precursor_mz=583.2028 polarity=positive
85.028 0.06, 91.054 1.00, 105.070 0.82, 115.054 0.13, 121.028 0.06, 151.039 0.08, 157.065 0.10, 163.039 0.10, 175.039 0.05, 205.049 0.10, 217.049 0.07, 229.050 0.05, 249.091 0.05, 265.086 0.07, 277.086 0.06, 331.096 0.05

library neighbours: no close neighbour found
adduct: [M+H]+
formula: C27H34O14
diagnostic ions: 91.054 = benzyl/tropylium
class: Chalcones and dihydrochalcones
smiles: OCC1OC(c2c(O)c(C(=O)CCc3ccccc3)c(O)c(C3OC(CO)C(O)C(O)C3O)c2O)C(O)C(O)C1O
name: 1-[2,4,6-Trihydroxy-3,5-bis(beta-D-glucopyranosyl)phenyl]-3-phenyl-1-propanone
instrument: Orbitrap ID-X
collision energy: 60% (normalized)
